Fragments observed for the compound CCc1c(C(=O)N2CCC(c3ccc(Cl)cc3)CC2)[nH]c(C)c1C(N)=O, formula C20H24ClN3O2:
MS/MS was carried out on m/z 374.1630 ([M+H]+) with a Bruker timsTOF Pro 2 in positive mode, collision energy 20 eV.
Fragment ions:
m=135.092 i=0.07 (C8H11N2+) | m=136.076 i=0.05 (C8H10NO+) | m=179.062 i=0.07 (C11H12Cl+) | m=179.082 i=0.25 (C9H11N2O2+) | m=194.037 i=0.03 (C10H9ClNO+)
m=196.089 i=0.39 (C11H15ClN+) | m=222.068 i=0.38 (C12H13ClNO+) | m=240.079 i=0.06 | m=331.157 i=0.03 (C19H24ClN2O+) | m=374.164 i=1.00 (C20H25ClN3O2+)
